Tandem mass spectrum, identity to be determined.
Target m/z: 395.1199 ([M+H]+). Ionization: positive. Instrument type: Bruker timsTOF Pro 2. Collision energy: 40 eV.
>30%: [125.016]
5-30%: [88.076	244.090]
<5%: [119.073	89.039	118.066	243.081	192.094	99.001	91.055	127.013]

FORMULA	C19H23ClN2O3S
RDBE	9
GROUPS	tertiary amine, sulfonamide, benzene ring, morpholine, aryl chloride
SMILES	O=S(=O)(Cc1cccc(Cl)c1)NCC(c1ccccc1)N1CCOCC1
